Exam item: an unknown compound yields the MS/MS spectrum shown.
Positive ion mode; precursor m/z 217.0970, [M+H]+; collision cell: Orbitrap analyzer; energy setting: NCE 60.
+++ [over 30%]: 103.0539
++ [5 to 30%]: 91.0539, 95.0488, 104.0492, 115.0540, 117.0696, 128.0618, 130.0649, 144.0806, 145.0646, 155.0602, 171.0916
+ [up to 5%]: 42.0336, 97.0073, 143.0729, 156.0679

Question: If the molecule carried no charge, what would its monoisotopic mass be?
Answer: 216.0899
Question: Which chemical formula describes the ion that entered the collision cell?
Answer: C12H13N2O2+
Question: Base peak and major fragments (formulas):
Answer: 171.0916 C11H11N2+; 156.0679 C10H8N2+; 155.0602 C10H7N2+
Question: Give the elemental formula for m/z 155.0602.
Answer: C10H7N2+
Question: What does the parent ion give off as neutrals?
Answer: CH2O2 (formic acid (or H2O + CO)) to 171.0916
Question: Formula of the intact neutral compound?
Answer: C12H12N2O2
Question: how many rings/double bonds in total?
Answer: 8
Question: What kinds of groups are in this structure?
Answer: carboxylic acid; benzene ring; pyrazole
Question: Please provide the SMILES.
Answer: Cc1nn(CC(=O)O)cc1-c1ccccc1
